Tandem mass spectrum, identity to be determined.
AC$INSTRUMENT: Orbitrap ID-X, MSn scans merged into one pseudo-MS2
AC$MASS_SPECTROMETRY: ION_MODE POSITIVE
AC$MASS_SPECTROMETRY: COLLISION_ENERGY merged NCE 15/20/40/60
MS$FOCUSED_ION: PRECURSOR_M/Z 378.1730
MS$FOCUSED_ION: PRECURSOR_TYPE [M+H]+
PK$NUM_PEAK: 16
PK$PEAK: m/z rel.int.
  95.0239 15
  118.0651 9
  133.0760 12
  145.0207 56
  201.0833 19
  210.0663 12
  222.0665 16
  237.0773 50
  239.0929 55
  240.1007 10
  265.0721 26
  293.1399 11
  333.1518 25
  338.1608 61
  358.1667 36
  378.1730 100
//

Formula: C18H21F2N5O2
Groups: amide, urea, benzene ring, pyrazole
Smiles: c1(NC(=O)c2cnn(CC(C)C)c2C(F)F)ccc2c(c1)CCN2C(N)=O
